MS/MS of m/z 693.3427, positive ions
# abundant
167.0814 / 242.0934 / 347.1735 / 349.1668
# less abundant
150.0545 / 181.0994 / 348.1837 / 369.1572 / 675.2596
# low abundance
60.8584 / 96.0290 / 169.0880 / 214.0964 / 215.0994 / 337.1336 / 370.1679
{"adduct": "[2M+H]+", "formula": "C22H22N2O2", "fragments": "347.1735 C22H23N2O2+, 181.0994 C14H13+, 167.0814 C8H11N2O2+, 150.0545 C8H8NO2+", "smiles": "Cc1ccn(CC(=O)NC(C)(c2ccccc2)c2ccccc2)c(=O)c1", "name": "N-(1,1-diphenylethyl)-2-(4-methyl-2-oxo-1,2-dihydropyridin-1-yl)acetamide", "instrument": "Bruker timsTOF Pro 2", "collision_energy": "20 eV", "ccs": "254.4"}
